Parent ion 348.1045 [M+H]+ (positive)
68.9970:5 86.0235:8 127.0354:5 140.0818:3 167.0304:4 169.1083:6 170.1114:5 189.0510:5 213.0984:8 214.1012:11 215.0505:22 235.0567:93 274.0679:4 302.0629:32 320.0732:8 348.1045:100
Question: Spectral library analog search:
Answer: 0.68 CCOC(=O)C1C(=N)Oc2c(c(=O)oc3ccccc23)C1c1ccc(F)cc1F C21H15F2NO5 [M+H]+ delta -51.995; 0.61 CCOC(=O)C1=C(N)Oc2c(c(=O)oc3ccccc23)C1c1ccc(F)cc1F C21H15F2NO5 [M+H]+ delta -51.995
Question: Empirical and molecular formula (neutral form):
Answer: C18H15F2NO4
Question: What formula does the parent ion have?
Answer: C18H16F2NO4+
Question: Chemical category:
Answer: Neoflavonoids
Question: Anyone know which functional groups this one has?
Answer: ester, phenol, benzene ring, aryl fluoride
Question: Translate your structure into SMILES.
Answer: CCOC(=O)C1=C(N)Oc2cc(O)ccc2C1c1ccc(F)cc1F
Question: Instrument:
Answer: Orbitrap ID-X
Question: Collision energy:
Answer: merged NCE 20/30/60
